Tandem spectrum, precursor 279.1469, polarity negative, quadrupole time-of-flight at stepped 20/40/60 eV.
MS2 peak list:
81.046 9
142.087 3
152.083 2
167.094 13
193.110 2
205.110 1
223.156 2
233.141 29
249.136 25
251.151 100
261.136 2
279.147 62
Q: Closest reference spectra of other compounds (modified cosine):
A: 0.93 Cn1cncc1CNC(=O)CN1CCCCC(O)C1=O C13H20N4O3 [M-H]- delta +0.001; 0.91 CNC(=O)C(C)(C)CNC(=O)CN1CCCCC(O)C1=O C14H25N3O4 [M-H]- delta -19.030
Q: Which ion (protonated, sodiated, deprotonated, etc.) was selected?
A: [M-H]-
Q: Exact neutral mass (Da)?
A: 280.1535
Q: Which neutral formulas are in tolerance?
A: C13H20N4O3 (+2.3 ppm), C11H17FN8 (-6.6 ppm), C12H24O7 (+7.0 ppm), C13H20F4N2 (-7.4 ppm); 12 CHNOPSFCl formulas within 10 ppm
Q: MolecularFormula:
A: C13H20N4O3
Q: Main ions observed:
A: 251.151 C12H19N4O2-, 249.136 C12H17N4O2-, 233.141 C12H17N4O-, 167.094 C7H11N4O-, 81.046 C4H5N2-
Q: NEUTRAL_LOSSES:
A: CO (carbon monoxide) to 251.151; CH2O (formaldehyde) to 249.136
Q: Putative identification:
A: 2-(3-hydroxy-2-oxoazepan-1-yl)-N-[(1-methyl-1H-pyrazol-5-yl)methyl]acetamide
Q: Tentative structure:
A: Cn1nccc1CNC(=O)CN1CCCCC(O)C1=O
